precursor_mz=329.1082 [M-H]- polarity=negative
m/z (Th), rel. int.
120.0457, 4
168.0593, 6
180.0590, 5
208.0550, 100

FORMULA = C16H18N4O2S
FRAGMENTS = 208.0550 C9H10N3OS-; 180.0590 C8H10N3S-; 168.0593 C7H10N3S-; 120.0457 C7H6NO-
SMILES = O=C(CSc1nnc(C2CCCC2)[nH]1)NC(=O)c1ccccc1
INSTRUMENT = Bruker timsTOF Pro 2
COLLISION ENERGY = 20 eV
CCS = 180.1
